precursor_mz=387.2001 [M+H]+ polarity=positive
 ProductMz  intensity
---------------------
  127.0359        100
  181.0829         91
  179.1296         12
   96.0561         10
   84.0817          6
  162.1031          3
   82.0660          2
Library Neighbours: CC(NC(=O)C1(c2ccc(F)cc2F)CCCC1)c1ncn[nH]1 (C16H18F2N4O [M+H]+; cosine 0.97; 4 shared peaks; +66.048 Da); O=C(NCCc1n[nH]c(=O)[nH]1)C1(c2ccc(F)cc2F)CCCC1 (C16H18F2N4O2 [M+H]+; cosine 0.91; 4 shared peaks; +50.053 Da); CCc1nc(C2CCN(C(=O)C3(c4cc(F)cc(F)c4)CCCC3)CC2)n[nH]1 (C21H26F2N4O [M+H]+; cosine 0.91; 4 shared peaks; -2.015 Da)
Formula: C21H24F2N4O
Fragments: 181.0829 C11H11F2+, 179.1296 C9H15N4+, 162.1031 C9H12N3+, 127.0359 C7H5F2+, 96.0561 C4H6N3+, 84.0817 C5H10N+
Smiles: O=C(N1CCC(Nc2cccnn2)CC1)C1(c2ccc(F)cc2F)CCCC1
Instrument: Bruker timsTOF Pro 2
Collision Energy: 40 eV
Ccs: 184.1
